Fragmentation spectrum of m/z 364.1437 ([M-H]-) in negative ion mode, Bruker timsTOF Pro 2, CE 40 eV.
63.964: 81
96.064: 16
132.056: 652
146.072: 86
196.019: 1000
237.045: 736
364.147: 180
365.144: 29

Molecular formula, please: C16H23N5O3S
Top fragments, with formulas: 237.045 C9H9N4O2S-, 132.056 C7H6N3-, 63.964 O2S-
Tentative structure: CC(NS(=O)(=O)c1cnc2c(cnn2C)c1)C(=O)N1CCCCC1C
